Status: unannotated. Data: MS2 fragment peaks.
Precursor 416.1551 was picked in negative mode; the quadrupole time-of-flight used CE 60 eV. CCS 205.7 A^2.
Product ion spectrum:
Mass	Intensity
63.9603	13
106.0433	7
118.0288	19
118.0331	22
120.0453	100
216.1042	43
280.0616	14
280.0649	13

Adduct [M-H]- -> M = 416.1551 + 1.0073 = 417.1624 Da
10 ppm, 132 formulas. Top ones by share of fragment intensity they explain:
C23H23N5OS +0.1 ppm, 94%
C15H27N7O3S2 +1.7 ppm, 94%
C19H26ClF2N3O3 -1.7 ppm, 89%
C22H27NO5S +3.3 ppm, 94%
Coverage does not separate C22H27NO5S from C23H23N5OS; the formula is C22H27NO5S (+3.3 ppm, RDBE 10).
Proposed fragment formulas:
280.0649 C13H14NO4S-, loss of C9H12O
216.1042 C13H14NO2-, loss of C9H12O3S
118.0331 C4H8NOS-, loss of C18H18O4
106.0433 C7H6O-, loss of C15H20NO4S
Candidate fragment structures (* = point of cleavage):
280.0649 *Oc1ccc(C(*)NC(=O)CC2CCS(=O)(=O)C2)cc1
Answer: C22H27NO5S, COc1ccc(CC(NC(=O)CC2CCS(=O)(=O)C2)c2ccc(OC)cc2)cc1
